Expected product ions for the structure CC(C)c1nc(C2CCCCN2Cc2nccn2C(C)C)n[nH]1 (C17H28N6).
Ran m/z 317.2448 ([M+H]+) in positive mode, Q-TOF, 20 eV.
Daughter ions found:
(123.0919,200);(129.1026,30);(192.1132,40);(206.1656,328);(207.1611,487);(234.1712,58);(317.2454,1000)
Collision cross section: 177.8
